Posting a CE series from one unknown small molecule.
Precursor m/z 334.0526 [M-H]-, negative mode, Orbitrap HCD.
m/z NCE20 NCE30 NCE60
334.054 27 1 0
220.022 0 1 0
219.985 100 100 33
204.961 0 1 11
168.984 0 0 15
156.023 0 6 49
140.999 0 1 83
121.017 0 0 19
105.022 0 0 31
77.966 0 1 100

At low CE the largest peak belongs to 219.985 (C7H7ClNO3S-); by high CE, 77.966 (NO2S-) is largest.
fragments	219.985 C7H7ClNO3S-, 77.966 NO2S-
formula	C13H18ClNO5S
smiles	COc1ccc(Cl)c(S(=O)(=O)NCC(C(=O)O)C(C)C)c1
